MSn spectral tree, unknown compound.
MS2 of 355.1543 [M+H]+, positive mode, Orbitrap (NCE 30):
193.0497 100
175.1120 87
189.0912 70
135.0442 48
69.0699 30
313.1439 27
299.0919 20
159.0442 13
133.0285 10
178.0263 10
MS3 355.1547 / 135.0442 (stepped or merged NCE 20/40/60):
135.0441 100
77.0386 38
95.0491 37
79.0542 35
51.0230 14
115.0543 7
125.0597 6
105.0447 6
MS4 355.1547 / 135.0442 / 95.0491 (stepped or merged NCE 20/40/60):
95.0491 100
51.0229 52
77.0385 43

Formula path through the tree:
C21H23O5+, minus C13H16O3 gives C8H7O2+, minus C2O gives C6H7O+
Molecular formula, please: C21H22O5. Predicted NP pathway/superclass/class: Shikimates and Phenylpropanoids / Flavonoids. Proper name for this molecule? Licochalcone D. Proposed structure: COc1c(C=CC(=O)c2ccc(O)c(CC=C(C)C)c2)ccc(O)c1O. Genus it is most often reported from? Glycyrrhiza.
